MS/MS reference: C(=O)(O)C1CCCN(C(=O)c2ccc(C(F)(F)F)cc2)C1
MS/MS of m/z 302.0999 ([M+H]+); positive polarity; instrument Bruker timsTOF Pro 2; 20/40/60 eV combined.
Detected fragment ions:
84.0810 26
95.0294 39
145.0264 800
173.0217 999
256.0947 150
284.0896 296
302.1004 176
